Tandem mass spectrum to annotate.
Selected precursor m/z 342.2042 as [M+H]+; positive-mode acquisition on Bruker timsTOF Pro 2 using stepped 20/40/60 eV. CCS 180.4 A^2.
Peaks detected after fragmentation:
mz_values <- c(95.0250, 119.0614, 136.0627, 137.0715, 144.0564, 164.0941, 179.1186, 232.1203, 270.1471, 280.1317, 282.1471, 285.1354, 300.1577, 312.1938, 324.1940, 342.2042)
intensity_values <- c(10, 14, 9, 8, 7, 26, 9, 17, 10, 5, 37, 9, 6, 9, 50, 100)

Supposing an [M+H]+ ion, M works out to 342.2042 - 1.0073 = 341.1969 Da.
Of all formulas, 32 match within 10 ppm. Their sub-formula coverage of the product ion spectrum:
C17H23N7O +1.5 ppm, 98%
C16H27N3O5 +5.4 ppm, 95%
C17H28FN3OS +9.4 ppm, 93%
The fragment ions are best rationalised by C17H23N7O (delta +1.5 ppm, RDBE 10).
So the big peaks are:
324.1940 C17H22N7+, loss of water (H2O)
282.1471 C14H16N7+, loss of C3H8O
270.1471 C13H16N7+, loss of C4H8O
232.1203 C11H14N5O+, loss of C6H10N2
164.0941 C7H10N5+, loss of C10H14N2O
119.0614 C7H7N2+, loss of C10H17N5O
95.0250 C4H3N2O+, loss of C13H21N5
Here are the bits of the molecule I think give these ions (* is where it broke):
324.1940 *CCC(Nc1ncnc2c1ncn2CC)C(*)c1ccnn1C(C)C
232.1203 *C1OCCC1Nc1ncnc2c1ncn2CC
164.0941 *Nc1ncnc2c1ncn2CC
119.0614 *C(*)c1ccnn1C(C)C
Record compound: 9-ethyl-N-[(2S,3S)-2-[1-(propan-2-yl)-1H-pyrazol-5-yl]oxolan-3-yl]-9H-purin-6-amine [C17H23N7O] CCn1cnc2c(NC3CCOC3c3ccnn3C(C)C)ncnc21
